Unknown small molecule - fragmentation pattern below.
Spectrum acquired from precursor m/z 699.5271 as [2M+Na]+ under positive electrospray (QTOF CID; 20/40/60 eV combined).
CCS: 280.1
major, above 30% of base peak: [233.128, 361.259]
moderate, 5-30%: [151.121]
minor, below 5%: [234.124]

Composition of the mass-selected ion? C36H68N8NaO4+
Interpreted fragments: 233.128 C13H17N2O2+; 151.121 C7H16N2Na+
Assignment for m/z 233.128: C13H17N2O2+
Composition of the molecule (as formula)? C18H34N4O2
Degree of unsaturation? 4
Compound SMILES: CN(C)C1CCC(NC(=O)NCCNC(=O)CC2CCCCC2)C1
